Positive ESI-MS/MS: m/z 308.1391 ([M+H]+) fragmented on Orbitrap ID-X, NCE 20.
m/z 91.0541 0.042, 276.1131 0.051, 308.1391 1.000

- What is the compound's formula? C18H17N3O2
- Label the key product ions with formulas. 276.1131 C17H14N3O+; 91.0541 C7H7+
- Present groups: ester; methoxy; benzene ring; pyridine
- Any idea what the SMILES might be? COC(=O)c1cnc2nc(C)ccc2c1NCc1ccccc1
